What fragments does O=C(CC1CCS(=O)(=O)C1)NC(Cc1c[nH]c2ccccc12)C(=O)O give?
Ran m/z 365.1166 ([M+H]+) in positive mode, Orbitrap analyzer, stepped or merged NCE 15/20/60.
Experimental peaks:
ABUNDANT [> 30 %]:
133.032 [C5H9O2S+],159.091 [C10H11N2+],319.111 [C16H19N2O3S+]
LESS ABUNDANT [5–30 %]:
67.054 [C5H7+],69.070 [C5H9+],130.065 [C9H8N+],132.081 [C9H10N+],146.060 [C9H8NO+],161.026 [C6H9O3S+],188.070 [C11H10NO2+],347.106 [C17H19N2O4S+],365.116 [C17H21N2O5S+]
